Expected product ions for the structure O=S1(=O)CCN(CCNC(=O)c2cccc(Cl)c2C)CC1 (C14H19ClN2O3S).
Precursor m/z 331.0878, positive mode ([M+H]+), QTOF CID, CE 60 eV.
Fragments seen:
(89.039,16) (C7H5+); (99.001,6)
(125.016,100) (C7H6Cl+); (153.011,45)
(196.053,4) (C10H11ClNO+)
